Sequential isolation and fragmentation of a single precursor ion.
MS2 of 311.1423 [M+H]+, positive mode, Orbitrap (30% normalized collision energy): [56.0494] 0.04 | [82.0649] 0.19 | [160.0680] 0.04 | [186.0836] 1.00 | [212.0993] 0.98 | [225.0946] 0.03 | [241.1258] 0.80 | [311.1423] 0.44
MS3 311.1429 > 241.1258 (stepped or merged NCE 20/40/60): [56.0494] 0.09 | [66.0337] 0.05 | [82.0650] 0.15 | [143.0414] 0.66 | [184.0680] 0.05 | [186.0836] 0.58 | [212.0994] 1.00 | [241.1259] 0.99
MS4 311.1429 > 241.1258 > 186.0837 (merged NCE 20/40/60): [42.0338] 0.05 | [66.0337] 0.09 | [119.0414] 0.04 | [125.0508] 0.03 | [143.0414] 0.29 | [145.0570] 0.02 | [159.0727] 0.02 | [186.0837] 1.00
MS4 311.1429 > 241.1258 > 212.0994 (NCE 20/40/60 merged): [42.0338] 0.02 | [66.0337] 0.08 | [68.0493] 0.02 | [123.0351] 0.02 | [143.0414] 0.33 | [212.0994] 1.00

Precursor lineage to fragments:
C13H17F2N6O+ -(C2H2N2O)-> C11H15F2N4+ -(C3H5N)-> C8H10F2N3+
C13H17F2N6O+ -(C2H2N2O)-> C11H15F2N4+ -(CH3N)-> C10H12F2N3+
formula	C13H16F2N6O
smiles	FC(F)c1cc(N2CCN(Cc3ncon3)CC2)nc(C)n1
